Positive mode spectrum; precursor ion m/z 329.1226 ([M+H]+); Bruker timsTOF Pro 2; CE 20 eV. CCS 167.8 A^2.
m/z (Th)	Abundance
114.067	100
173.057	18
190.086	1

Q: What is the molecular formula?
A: C14H15F3N4O2
Q: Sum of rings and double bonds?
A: 8
Q: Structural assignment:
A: Cc1nc(CNC(=O)NCc2ccccc2CC(F)(F)F)no1
